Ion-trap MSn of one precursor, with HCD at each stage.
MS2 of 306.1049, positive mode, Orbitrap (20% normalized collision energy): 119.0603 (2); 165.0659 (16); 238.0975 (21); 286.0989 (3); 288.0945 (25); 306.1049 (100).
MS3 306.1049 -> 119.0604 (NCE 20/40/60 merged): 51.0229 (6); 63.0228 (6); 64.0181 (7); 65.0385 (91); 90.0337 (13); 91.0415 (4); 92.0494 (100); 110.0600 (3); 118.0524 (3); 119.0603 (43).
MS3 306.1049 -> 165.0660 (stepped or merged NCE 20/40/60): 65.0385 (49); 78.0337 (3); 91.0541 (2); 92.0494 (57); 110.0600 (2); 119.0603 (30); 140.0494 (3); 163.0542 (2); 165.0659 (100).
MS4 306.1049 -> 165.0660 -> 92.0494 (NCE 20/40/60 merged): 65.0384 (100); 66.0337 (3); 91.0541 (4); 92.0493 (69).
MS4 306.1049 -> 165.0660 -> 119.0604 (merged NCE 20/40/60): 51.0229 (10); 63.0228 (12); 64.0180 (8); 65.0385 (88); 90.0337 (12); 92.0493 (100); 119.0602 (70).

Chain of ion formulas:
C15H14F2N3O2+ -(C8H7F2NO2)-> C7H7N2+
Question: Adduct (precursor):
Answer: [M+H]+
Question: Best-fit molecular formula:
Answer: C15H13F2N3O2
Question: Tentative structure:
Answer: O=C(Nc1ccc(OC(F)F)cc1)c1cc2c(nn1)CCC2
